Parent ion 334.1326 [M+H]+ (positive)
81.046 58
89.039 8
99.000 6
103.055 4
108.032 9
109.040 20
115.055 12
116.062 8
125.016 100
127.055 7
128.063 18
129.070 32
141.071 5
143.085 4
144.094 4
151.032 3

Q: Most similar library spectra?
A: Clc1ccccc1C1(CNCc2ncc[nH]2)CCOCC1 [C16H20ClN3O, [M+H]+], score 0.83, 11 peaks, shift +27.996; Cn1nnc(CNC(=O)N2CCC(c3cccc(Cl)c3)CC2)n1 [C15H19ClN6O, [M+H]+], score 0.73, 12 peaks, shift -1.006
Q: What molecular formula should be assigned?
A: C17H20ClN3O2
Q: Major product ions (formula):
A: 129.070 C10H9+; 128.063 C10H8+; 125.016 C7H6Cl+; 116.062 C9H8+; 115.055 C9H7+; 109.040 C5H5N2O+; 89.039 C7H5+; 81.046 C4H5N2+
Q: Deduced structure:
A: O=C(Cc1ncc[nH]1)NCC1(c2ccccc2Cl)CCOCC1
Q: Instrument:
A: Bruker timsTOF Pro 2
Q: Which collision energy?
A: 60 eV
Q: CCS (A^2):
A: 181.1
